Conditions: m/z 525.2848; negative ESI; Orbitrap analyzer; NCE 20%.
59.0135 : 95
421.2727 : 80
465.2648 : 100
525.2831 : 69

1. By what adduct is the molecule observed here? [M-H]-
2. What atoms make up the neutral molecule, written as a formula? C31H42O7
3. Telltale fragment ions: 59.0135 = acetate or sugar cross-ring ion
4. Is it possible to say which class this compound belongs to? Steroid esters
5. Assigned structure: CC(=O)OC1CC2(C)C(CCC3C4(C)C=CC(=O)C(C)C4C(O)C(=O)C32C)C1=C(CCC=C(C)C)C(=O)O
6. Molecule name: Helvolinic acid
7. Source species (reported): Chaetomidium setosum, Cephalosporium caerulens
